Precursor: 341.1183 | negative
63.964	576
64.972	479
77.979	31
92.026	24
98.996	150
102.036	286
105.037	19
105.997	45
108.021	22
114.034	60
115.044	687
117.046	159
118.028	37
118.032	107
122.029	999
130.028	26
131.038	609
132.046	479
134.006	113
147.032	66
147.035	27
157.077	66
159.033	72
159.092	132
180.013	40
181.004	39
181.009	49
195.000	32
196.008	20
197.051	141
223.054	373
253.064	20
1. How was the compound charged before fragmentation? [M-H]-
2. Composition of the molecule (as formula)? C15H22N2O5S
3. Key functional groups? ester; amide; sulfonamide; benzene ring
4. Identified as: propan-2-yl 2-({3-[(propan-2-yl)sulfamoyl]phenyl}formamido)acetate
5. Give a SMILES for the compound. CC(C)OC(=O)CNC(=O)c1cccc(S(=O)(=O)NC(C)C)c1
6. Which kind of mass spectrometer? Bruker timsTOF Pro 2
7. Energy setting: 60 eV
8. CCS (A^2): 180.1
